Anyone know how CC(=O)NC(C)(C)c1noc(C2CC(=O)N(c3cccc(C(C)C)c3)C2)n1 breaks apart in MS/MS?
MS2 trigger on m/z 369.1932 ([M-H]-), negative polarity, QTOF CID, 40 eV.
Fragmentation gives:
strong (>30%): 166.098 228.102
medium (5-30%): 108.033 109.039 149.070 240.115
weak (<5%): 187.051 270.127
